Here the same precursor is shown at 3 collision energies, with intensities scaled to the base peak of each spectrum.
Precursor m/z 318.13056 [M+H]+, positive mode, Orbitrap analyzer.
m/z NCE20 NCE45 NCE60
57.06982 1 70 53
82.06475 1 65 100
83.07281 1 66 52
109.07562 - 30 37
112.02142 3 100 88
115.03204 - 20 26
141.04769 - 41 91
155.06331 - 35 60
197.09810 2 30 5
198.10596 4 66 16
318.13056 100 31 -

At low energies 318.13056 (C13H24N3O2S2+) dominates the spectrum; 82.06475 (C5H8N+) does so at high energies.
Q: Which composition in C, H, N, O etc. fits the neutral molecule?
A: C13H23N3O2S2
Q: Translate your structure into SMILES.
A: CCCCS(=O)(=O)N1CCC(c2nnc(CC)s2)CC1
